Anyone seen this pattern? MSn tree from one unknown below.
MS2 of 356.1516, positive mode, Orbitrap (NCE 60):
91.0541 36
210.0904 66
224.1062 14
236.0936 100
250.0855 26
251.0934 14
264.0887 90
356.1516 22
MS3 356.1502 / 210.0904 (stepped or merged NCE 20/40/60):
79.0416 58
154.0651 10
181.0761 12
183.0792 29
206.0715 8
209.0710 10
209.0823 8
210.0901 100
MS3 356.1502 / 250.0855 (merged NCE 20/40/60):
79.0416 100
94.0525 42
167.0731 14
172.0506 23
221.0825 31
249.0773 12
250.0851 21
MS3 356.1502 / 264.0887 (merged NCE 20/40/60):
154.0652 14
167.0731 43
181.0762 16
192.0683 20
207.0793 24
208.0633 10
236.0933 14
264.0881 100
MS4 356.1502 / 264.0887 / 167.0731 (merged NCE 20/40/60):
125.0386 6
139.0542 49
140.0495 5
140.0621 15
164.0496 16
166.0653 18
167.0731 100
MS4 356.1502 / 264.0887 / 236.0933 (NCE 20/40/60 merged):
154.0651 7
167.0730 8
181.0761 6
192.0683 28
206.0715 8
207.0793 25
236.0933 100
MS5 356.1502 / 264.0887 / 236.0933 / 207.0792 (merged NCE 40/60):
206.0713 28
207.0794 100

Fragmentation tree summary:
C21H18N5O+, minus C7H8N gives C14H10N4O+
C21H18N5O+, minus C7H8 gives C14H10N5O+, minus CO gives C13H10N5+, minus HN2 gives C13H9N3+
Q: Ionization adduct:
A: [M+H]+
Q: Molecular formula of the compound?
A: C21H17N5O
Q: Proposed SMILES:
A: O=C1Nc2cc3[nH]nc(-c4ccncc4)c3cc2CN1Cc1ccccc1
